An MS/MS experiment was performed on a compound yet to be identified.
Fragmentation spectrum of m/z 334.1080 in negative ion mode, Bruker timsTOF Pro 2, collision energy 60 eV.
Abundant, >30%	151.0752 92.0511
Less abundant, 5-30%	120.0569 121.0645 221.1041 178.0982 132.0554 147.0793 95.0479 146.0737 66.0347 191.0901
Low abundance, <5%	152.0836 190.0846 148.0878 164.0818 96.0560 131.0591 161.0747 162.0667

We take [M-H]-, so the intact neutral weighs 334.1080 + 1.0073 = 335.1153 Da.
The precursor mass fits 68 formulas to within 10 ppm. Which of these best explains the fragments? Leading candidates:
C10H15F2N7O4 -0.2 ppm, 100%
C12H21N3O6S +0.5 ppm, 100%
C15H18ClN5O2 +1.1 ppm, 98%
C13H14FN7O3 +3.2 ppm, 100%
C13H17N7O2S -3.5 ppm, 100%
Tie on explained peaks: C15H18ClN5O2 vs C10H15F2N7O4. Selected C15H18ClN5O2 at +1.1 ppm, RDBE 9.
Reading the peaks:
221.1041 C10H13N4O2-, loss of C5H4ClN
178.0982 C9H12N3O-, loss of C6H5ClN2O
152.0836 C7H10N3O-, loss of C8H7ClN2O
132.0554 C7H6N3-, loss of C8H11ClN2O2
120.0569 C6H6N3-, loss of C9H11ClN2O2
92.0511 C6H6N-, loss of C9H11ClN4O2
66.0347 C4H4N-, loss of C11H13ClN4O2
This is 3-chloro-4-{2-[3-(methoxymethyl)-1H-1,2,4-triazol-5-yl]piperidine-1-carbonyl}pyridine (C15H18ClN5O2): COCc1n[nH]c(C2CCCCN2C(=O)c2ccncc2Cl)n1
